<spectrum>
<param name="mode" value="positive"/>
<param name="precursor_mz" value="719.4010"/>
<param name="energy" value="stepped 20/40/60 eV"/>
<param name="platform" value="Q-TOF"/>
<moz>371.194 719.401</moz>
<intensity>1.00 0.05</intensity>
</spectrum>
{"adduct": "[2M+Na]+", "formula": "C19H28N2O4", "fragments": "371.194 C19H28N2NaO4+", "rdbe": "7"}
